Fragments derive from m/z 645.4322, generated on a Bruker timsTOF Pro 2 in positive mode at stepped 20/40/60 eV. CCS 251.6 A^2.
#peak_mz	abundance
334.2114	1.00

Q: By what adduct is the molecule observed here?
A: [2M+Na]+
Q: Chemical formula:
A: C16H29N3O3
